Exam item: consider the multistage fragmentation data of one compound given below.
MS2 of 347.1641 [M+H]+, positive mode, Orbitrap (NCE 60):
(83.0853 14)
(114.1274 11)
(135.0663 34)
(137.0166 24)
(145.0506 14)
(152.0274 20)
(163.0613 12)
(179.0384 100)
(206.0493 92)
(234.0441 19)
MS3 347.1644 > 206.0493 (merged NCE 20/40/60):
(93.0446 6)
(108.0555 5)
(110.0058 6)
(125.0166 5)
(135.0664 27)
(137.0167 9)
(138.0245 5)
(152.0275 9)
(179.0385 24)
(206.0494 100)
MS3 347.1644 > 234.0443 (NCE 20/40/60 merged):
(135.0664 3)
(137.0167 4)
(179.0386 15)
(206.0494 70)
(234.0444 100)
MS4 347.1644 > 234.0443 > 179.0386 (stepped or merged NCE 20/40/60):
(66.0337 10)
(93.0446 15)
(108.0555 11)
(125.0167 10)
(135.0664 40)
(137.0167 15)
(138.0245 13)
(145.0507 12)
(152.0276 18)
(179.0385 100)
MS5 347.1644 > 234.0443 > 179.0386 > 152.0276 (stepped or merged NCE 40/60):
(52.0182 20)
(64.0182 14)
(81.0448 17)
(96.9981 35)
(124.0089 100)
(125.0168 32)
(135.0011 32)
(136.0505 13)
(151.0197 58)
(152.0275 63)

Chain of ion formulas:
C16H23N6OS+ -(C8H15NO)-> C8H8N5S+
C16H23N6OS+ -(C7H15N)-> C9H8N5OS+ -(C2HNO)-> C7H7N4S+ -(CHN)-> C6H6N3S+
1. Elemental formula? C16H22N6OS
2. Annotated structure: CN(C1CCCCC1)C(c1cnn(C)c1)c1sc2ncnn2c1O
